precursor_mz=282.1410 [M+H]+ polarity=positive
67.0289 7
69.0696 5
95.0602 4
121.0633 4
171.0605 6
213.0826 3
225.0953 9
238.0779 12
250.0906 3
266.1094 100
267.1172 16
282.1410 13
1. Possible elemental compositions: C17H16FN3 (+3.2 ppm), C9H17F6N3 (+3.8 ppm), C9H15N9O2 (-4.1 ppm), C7H14F3N9 (+4.6 ppm), C11H18F3N3O2 (-4.9 ppm); 11 CHNOPSFCl formulas within 5 ppm
2. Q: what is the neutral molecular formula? C17H16FN3
3. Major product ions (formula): 267.1172 C16H14FN3+; 266.1094 C16H13FN3+; 250.0906 C16H11FN2+; 238.0779 C14H9FN3+; 121.0633 C6H7N3+
4. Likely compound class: Benzenoids > Naphthalenes
5. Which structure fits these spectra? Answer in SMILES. CC(C)c1cc(-c2ccc(F)c3ccccc23)nc(N)n1
6. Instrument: Orbitrap ID-X
7. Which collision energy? 60% (normalized)
